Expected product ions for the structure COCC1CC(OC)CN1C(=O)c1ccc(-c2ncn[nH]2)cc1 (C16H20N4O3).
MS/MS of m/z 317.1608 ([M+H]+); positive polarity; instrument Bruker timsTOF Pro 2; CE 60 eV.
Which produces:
<peaks>
* 144.056:100
* 117.045:67
* 90.034:37
* 172.052:16
* 102.034:9
* 89.039:7
* 116.050:6
</peaks>
